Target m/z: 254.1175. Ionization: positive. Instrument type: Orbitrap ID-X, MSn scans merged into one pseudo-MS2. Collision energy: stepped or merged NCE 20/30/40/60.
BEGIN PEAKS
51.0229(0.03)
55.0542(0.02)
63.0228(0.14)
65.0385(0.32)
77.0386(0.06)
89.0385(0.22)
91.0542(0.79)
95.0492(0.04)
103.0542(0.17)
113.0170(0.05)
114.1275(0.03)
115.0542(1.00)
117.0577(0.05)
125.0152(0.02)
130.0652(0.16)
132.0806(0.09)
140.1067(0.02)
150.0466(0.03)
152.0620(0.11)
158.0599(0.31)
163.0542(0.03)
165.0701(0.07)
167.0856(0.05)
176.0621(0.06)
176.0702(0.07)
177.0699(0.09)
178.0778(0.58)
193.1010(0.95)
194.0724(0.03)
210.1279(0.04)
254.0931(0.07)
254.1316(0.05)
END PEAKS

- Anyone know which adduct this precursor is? [M+H]+
- Possible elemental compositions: C16H15NO2 (-0.2 ppm), C10H21Cl2N3 (-4.1 ppm), C11H15F4NO (+4.9 ppm); 11 CHNOPSFCl formulas within 5 ppm
- Which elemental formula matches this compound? C16H15NO2
- Assign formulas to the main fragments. 193.1010 C15H13+, 115.0542 C9H7+, 91.0542 C7H7+
- Motif-indicating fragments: 91.0542 = benzyl/tropylium
- Elucidated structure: C1(C(c2ccccc2)c2ccccc2)COC(=O)N1
